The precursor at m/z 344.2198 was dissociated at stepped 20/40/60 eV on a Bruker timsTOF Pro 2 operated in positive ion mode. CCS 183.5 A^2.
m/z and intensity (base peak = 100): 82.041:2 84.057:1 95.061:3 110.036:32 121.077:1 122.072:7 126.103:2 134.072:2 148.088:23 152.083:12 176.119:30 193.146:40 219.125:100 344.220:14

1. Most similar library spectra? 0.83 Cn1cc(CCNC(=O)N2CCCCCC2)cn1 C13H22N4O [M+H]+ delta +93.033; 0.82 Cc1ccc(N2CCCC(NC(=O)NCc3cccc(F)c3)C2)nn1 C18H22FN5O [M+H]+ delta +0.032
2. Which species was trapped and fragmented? [M+H]+
3. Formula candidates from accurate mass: C17H25N7O (+1.4 ppm), C17H33N3S2 (+2.7 ppm), C15H30N5O2P (-3.5 ppm); 24 CHNOPSFCl formulas within 10 ppm
4. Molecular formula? C17H25N7O
5. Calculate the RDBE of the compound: 9
6. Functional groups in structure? urea, piperidine, pyrazole
7. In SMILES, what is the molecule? Cc1ccc(N2CCCC(NC(=O)Nc3ccn(C(C)C)n3)C2)nn1
